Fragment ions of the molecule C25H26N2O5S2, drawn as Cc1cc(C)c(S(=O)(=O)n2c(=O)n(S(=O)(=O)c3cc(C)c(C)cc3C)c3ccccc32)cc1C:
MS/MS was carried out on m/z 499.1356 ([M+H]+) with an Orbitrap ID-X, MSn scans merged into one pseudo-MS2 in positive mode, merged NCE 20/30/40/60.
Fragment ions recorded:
119.0855 1.000 [C9H11+]
147.0915 0.977
183.0474 0.788 [C9H11O2S+]
91.0542 0.734
137.0960 0.581
65.0385 0.312
107.0490 0.282
122.0725 0.261
77.0385 0.220 [C6H5+]
499.1375 0.217 [C25H27N2O5S2+]
117.0699 0.170 [C9H9+]
51.0230 0.143
